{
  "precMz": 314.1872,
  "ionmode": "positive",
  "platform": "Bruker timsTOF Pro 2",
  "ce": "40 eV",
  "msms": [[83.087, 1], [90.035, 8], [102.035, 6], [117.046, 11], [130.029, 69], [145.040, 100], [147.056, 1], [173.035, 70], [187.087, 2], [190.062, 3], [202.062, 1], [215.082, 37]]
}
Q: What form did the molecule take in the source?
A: [M+H]+
Q: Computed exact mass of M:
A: 313.1790
Q: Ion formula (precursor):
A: C18H24N3O2+
Q: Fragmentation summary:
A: 215.082 C12H11N2O2+; 173.035 C9H5N2O2+; 145.040 C8H5N2O+; 130.029 C8H4NO+; 117.046 C7H5N2+
Q: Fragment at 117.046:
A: C7H5N2+
Q: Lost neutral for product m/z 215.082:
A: C6H13N
Q: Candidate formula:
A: C18H23N3O2
Q: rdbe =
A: 9
Q: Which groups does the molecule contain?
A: amide, benzene ring, pyrrolidine
Q: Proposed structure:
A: CC(C)n1nc(C(=O)N2CCCC2(C)C)c2ccccc2c1=O
Q: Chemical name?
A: 4-(2,2-dimethylpyrrolidine-1-carbonyl)-2-(propan-2-yl)-1,2-dihydrophthalazin-1-one
